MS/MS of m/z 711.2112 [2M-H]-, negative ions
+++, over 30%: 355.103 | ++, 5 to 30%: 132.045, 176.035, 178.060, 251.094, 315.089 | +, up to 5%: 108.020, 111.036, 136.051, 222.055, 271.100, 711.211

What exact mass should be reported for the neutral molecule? 356.1096. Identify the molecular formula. C15H15F3N4O3. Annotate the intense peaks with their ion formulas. 355.103 C15H14F3N4O3-; 178.060 C6H7F3N3-; 176.035 C9H6NO3-; 132.045 C8H6NO-. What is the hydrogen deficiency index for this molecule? 9. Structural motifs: carboxylic acid; urea; benzene ring; pyrazole; trifluoromethyl. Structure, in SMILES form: CCn1ncc(NC(=O)NCc2cccc(C(=O)O)c2)c1C(F)(F)F. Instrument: Bruker timsTOF Pro 2. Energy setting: 20/40/60 eV combined. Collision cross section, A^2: 257.4.
